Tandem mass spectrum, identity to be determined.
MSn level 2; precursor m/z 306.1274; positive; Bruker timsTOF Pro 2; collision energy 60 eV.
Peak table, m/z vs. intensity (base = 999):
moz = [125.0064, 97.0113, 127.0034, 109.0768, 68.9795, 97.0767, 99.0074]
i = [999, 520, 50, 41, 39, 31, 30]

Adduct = [M+H]+
Neutral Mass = 305.1198
Precursor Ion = C15H20N3O2S+
Fragments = 125.0064 C6H5OS+; 109.0768 C6H9N2+; 97.0767 C5H9N2+; 97.0113 C5H5S+
Formula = C15H19N3O2S
Rdbe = 8
Groups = amide; thiophene; pyrazole
Smiles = Cc1cscc1C(=O)NC1CCOC1c1cnn(C)c1C
